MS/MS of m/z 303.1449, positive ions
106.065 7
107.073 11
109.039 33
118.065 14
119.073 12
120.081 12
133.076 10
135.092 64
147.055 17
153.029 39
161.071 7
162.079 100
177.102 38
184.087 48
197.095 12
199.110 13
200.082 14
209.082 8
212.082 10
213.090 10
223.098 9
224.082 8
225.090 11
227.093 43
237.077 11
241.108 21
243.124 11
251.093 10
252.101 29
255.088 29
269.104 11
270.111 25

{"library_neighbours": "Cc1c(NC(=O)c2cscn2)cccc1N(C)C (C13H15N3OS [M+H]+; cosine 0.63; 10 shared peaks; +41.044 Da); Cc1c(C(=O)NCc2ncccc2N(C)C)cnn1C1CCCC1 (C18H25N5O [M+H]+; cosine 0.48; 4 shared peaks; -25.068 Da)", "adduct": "[M+H]+", "formula": "C15H18N4O3", "rdbe": "9", "smiles": "Cc1c(NC(=O)c2c(C(=O)O)cnn2C)cccc1N(C)C", "instrument": "Orbitrap ID-X", "collision_energy": "NCE 60"}
